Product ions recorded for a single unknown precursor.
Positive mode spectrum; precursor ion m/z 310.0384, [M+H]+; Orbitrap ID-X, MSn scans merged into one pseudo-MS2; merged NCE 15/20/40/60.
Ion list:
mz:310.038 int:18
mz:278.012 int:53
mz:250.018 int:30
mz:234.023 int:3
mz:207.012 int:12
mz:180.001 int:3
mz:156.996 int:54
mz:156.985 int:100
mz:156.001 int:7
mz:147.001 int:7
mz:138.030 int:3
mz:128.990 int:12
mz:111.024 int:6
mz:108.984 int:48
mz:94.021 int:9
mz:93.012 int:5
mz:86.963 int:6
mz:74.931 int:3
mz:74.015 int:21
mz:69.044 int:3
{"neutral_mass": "309.0316", "precursor_ion": "C13H10ClFN3O3+", "fragments": "278.012 C12H6ClFN3O2+; 156.985 C7H3ClFO+; 108.984 C6H2Cl+", "neutral_losses": "CH4O (methanol) to 278.012", "formula": "C13H9ClFN3O3", "rdbe": "10", "groups": "ester, amide, methoxy, benzene ring, aryl fluoride, aryl chloride", "smiles": "COC(=O)c1nccnc1NC(=O)c1cc(Cl)ccc1F"}
